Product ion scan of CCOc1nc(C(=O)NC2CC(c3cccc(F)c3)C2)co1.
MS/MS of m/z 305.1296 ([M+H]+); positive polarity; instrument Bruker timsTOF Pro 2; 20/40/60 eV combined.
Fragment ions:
strong (>30%): 149.0771 109.0457
medium (5-30%): 129.0302 277.0992 134.0536 112.0037 129.0705 147.0612 133.0456 128.0626 83.0300 305.1303
